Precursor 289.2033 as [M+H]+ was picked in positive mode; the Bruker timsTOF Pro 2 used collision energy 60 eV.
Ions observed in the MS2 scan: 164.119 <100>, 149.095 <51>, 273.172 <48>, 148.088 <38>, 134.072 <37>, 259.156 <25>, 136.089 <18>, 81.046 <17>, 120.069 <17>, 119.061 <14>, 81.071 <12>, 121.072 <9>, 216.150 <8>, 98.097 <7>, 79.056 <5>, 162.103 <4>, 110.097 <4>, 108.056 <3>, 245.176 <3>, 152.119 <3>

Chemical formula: C16H24N4O
Structure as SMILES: CC(C)(C)c1nccc(N2CC(=O)NC3CCCCC32)n1
